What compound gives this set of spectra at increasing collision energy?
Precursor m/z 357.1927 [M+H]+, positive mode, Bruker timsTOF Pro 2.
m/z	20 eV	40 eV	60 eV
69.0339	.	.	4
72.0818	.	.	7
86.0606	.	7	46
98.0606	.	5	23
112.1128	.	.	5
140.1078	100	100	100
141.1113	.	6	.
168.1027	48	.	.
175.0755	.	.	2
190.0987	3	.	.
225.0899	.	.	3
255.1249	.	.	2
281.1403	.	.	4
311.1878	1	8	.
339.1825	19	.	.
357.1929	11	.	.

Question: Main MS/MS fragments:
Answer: 339.1825 C19H23N4O2+; 168.1027 C9H14NO2+; 140.1078 C8H14NO+; 98.0606 C5H8NO+; 86.0606 C4H8NO+
Question: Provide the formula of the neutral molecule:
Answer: C19H24N4O3
Question: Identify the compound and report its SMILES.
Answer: COc1ccccc1-c1cc(NC(=O)C(C(C)C)N2CCCC2=O)n[nH]1
